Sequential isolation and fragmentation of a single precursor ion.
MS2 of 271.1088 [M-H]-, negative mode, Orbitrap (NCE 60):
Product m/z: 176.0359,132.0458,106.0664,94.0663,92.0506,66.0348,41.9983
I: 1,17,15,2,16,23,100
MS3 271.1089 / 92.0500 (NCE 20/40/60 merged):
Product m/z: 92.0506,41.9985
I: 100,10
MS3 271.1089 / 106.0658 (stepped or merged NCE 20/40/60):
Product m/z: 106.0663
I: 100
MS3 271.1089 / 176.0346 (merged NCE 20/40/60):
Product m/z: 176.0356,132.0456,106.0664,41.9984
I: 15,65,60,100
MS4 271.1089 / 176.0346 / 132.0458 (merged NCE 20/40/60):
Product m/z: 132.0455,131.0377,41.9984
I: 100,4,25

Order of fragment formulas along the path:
C15H15N2O3-, minus C9H9NO3 gives C6H6N-
C15H15N2O3-, minus C8H7NO3 gives C7H8N-
C15H15N2O3-, minus C6H9N gives C9H6NO3-, minus CO2 gives C8H6NO-
1. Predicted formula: C15H16N2O3
2. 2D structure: c1c(C(=O)O)ccc(C)c1NC(=O)C1(C#N)CCCC1
